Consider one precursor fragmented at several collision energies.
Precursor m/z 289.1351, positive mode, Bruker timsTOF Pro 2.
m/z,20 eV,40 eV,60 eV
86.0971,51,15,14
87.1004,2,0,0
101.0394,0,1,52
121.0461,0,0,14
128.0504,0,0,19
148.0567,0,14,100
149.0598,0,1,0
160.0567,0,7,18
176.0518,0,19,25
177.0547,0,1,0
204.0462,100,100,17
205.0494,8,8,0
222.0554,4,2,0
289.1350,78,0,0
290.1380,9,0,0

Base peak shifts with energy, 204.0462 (C11H7FNO2+) first, then 148.0567 (C9H7FN+) at the top of the ramp.
Which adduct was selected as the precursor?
[M+H]+
Annotate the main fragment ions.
204.0462 C11H7FNO2+, 176.0518 C10H7FNO+, 160.0567 C10H7FN+, 148.0567 C9H7FN+, 86.0971 C5H12N+
Neutral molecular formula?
C16H17FN2O2
Resolved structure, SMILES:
Cc1cc(F)cc2c(=O)c(C(=O)N3CCCCC3)c[nH]c12
